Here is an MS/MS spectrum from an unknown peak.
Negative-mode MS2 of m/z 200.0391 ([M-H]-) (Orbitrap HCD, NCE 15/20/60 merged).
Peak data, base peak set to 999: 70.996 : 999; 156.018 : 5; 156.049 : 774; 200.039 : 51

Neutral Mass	201.0460
Fragments	156.049 C7H10NOS-
Neutral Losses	CO2 (carbon dioxide) to 156.049
Formula	C8H11NO3S
Rdbe	4
Smiles	COC(C)c1nc(C)c(C(=O)O)s1
